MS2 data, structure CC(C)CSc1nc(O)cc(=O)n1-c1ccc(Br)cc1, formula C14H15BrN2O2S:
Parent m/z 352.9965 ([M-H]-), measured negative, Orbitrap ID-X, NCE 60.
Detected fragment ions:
strong (>30%): 78.918 [Br-] 194.955
medium (5-30%): 89.042 [C4H9S-]
weak (<5%): 65.998 193.959 196.970
